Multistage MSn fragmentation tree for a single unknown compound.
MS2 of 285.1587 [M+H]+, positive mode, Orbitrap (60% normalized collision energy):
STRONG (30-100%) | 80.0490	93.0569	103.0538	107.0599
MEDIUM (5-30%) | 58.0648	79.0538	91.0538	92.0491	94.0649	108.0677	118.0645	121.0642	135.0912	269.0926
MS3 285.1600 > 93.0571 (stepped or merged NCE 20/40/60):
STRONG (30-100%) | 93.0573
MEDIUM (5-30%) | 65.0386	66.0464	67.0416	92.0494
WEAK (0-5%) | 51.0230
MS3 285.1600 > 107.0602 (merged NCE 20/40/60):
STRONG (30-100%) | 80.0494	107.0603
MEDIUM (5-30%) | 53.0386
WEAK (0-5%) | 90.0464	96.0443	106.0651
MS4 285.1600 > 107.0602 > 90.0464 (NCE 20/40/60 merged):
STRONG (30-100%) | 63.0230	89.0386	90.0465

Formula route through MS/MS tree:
C17H21N2O2+ -(C11H14NO2)-> C6H7N+
C17H21N2O2+ -(C11H14O2)-> C6H7N2+
Which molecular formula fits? C17H20N2O2. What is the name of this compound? tropicamide. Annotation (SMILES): CCN(Cc1ccncc1)C(=O)C(CO)c1ccccc1.
